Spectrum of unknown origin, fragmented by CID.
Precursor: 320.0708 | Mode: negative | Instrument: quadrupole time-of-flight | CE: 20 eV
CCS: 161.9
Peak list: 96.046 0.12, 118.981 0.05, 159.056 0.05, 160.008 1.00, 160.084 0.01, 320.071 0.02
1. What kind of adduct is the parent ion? [M-H]-
2. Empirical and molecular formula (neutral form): C14H15N3O4S
3. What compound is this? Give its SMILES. Cc1noc(C)c1S(=O)(=O)N1c2ccccc2NC(=O)C1C
4. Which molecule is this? 4-[(3,5-dimethyl-1,2-oxazol-4-yl)sulfonyl]-3-methyl-1,2,3,4-tetrahydroquinoxalin-2-one
